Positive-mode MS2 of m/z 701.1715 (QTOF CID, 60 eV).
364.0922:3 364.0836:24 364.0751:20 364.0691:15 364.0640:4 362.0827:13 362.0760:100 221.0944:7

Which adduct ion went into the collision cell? [2M+Na]+. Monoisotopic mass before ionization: 339.0898. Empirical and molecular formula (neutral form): C14H15ClFN5O2. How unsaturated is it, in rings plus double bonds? 9.
